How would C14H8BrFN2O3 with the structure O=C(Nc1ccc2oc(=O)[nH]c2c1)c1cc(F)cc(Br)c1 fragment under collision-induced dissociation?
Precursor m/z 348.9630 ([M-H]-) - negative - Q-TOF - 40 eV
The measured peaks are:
78.9199 (43)
88.0199 (2)
91.0295 (3)
132.0092 (6)
147.0197 (4)
148.0267 (9)
175.0152 (100)
243.0230 (3)
320.9680 (3)
348.9654 (7)
Collision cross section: 168.2
